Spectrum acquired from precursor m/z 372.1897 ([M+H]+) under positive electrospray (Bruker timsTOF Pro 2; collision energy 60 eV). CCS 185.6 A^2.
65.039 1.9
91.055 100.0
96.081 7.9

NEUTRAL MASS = 371.1821
FORMULA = C18H24F3N3O2
PRECURSOR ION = C18H25F3N3O2+
FRAGMENTS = 96.081 C6H10N+; 91.055 C7H7+
SMILES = C(=O)(NCC(=O)NCC(F)(F)F)C1(C)CCN(Cc2ccccc2)CC1
